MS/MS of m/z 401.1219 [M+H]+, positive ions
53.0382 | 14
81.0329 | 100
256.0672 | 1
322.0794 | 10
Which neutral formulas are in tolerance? C20H15F3N4O2 (-0.2 ppm), C12H25ClF4N4S2 (+0.2 ppm), C9H24Cl2F2N8OS (+1.8 ppm), C23H14F2N4O (+2.6 ppm); 94 CHNOPSFCl formulas within 5 ppm
Which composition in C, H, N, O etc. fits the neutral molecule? C20H15F3N4O2
The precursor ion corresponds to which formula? C20H16F3N4O2+
Fragment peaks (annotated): 81.0329 C5H5O+; 53.0382 C4H5+
Structure, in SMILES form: Cc1ccc(-c2cc(C(F)(F)F)n3nc(C(=O)NCc4ccco4)cc3n2)cc1
Which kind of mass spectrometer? Orbitrap ID-X
Collision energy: NCE 60
